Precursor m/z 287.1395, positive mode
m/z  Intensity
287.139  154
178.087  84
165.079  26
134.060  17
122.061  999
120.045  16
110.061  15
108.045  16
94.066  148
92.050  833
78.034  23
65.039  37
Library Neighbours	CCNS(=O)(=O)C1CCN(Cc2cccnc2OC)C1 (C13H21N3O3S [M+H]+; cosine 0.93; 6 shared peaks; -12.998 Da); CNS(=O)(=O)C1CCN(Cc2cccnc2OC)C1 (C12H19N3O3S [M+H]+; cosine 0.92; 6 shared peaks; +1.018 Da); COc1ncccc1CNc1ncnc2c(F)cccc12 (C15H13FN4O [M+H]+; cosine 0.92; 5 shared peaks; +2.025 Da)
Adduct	[M+H]+
Formula	C16H18N2O3
Fragments	178.087 C10H12NO2+; 122.061 C7H8NO+; 94.066 C6H8N+; 92.050 C6H6N+; 65.039 C5H5+
Smiles	COc1ncccc1CN1CC(CO)Oc2ccccc21
Name	{4-[(2-methoxypyridin-3-yl)methyl]-3,4-dihydro-2H-1,4-benzoxazin-2-yl}methanol
Instrument	Bruker timsTOF Pro 2
Collision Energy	stepped 20/40/60 eV
Ccs	162.0
